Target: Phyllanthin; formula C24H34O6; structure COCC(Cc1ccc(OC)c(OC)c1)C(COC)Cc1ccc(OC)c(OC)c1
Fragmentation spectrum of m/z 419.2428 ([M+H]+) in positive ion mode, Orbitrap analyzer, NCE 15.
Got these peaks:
133.0648 3 C9H9O+
135.0806 2 C9H11O+
137.0597 6 C8H9O2+
147.0805 20 C10H11O+
151.0754 100 C9H11O2+
161.0962 4 C11H13O+
163.0755 5 C10H11O2+
165.0912 30 C10H13O2+
177.0913 24 C11H13O2+
179.1066 3 C11H15O2+
191.1068 8 C12H15O2+
203.1067 5 C13H15O2+
217.1226 7 C14H17O2+
323.1642 4 C21H23O3+
340.1668 19 C21H24O4+
355.1902 51 C22H27O4+
